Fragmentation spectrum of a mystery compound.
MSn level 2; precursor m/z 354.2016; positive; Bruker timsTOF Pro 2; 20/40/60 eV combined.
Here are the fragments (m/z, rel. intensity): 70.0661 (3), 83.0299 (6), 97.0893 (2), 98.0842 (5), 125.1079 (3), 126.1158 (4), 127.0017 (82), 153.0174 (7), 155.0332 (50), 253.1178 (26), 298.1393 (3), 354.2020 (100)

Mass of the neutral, [M+H]+ basis: 354.2016 - 1.0073 = 353.1943 Da
My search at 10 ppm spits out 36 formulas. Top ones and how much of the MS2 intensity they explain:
C18H28FN3OS +1.7 ppm, 98%
C17H27N3O5 -2.1 ppm, 80%
C13H23N9O3 +5.5 ppm, 95%
C11H25F2N9S +6.1 ppm, 93%
Formula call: C18H28FN3OS | +1.7 ppm | RDBE 6
Fragments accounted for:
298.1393 C14H21FN3OS+, loss of butene (C4H8)
253.1178 C13H18FN2S+, loss of C5H11NO
155.0332 C8H8FS+, loss of C10H21N3O
153.0174 C8H6FS+, loss of C10H23N3O
127.0017 C6H4FS+, loss of C12H25N3O
126.1158 C7H14N2+, loss of C11H15FNOS
98.0842 C5H10N2+, loss of C13H19FNOS
70.0661 C4H8N+, loss of C14H21FN2OS
Structure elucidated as CC(C)(C)NC(=O)CN1CCN(CCSc2ccc(F)cc2)CC1; its formula is C18H28FN3OS.
